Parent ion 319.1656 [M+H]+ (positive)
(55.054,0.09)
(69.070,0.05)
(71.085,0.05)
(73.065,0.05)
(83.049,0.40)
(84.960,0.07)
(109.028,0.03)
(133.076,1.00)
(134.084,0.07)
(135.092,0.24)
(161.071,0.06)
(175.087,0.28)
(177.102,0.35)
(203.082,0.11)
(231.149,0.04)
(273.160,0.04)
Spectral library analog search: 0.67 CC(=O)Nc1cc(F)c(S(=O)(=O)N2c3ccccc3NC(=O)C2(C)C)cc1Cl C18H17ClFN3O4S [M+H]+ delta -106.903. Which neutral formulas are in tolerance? C9H24ClFN6O3 (+0.2 ppm), C8H24FN6O4P (+0.8 ppm), C17H22N2O4 (+1.2 ppm), C15H24F2N2OS (+1.8 ppm), C16H27ClO4 (-4.6 ppm); 17 CHNOPSFCl formulas within 5 ppm. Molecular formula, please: C17H22N2O4. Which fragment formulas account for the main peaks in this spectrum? 177.102 C10H13N2O+, 133.076 C8H9N2+, 83.049 C5H7O+. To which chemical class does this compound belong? Indoles and derivatives. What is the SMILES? C(C(=O)Nc1ccc2c(c1)CCN2C(C)=O)C(C)(C)CC(=O)O. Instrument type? Orbitrap ID-X. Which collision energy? NCE 60%.
